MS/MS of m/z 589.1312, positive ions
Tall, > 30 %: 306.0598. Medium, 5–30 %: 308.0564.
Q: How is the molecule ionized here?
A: [2M+Na]+
Q: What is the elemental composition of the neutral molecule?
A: C13H17NO2S2
Q: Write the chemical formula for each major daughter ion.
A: 306.0598 C13H17NNaO2S2+
Q: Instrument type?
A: Bruker timsTOF Pro 2
Q: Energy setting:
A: 20 eV
Q: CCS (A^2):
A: 230.6
